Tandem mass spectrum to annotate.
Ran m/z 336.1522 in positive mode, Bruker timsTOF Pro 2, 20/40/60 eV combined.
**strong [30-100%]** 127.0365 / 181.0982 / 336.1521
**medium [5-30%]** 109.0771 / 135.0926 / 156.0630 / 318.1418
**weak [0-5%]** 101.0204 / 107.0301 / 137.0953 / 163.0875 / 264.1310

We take [M+H]+, so the intact neutral weighs 336.1522 - 1.0073 = 335.1449 Da.
Accurate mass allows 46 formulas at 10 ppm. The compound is C17H19F2N3O2 (+1.2 ppm, 9 rings plus double bonds).
Annotated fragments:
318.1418 C17H18F2N3O+, loss of water (H2O)
264.1310 C14H16F2N3+, loss of C3H4O2
181.0982 C9H13N2O2+, loss of C8H7F2N
156.0630 C8H8F2N+, loss of C9H12N2O2
127.0365 C7H5F2+, loss of C10H15N3O2
The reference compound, Cn1ncc(C2CN(Cc3cc(F)cc(F)c3)CC2C(=O)O)c1C, has the formula C17H19F2N3O2.
